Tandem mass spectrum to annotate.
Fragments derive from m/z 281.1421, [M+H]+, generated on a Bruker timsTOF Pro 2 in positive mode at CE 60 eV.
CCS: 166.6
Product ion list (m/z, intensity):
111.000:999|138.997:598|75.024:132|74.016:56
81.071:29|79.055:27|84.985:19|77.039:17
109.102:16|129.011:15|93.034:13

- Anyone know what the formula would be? C15H21ClN2O
- Report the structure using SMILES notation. NC1(CNC(=O)c2ccccc2Cl)CCCCCC1
